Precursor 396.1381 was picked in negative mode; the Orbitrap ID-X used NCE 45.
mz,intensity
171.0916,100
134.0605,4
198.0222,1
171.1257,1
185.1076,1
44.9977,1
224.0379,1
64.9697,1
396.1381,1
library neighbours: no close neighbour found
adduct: [M-H]-
formula: C21H23N3O3S
smiles: CC(=O)c1ccc(S(=O)(=O)NCCn2nc(C)c(-c3ccccc3)c2C)cc1
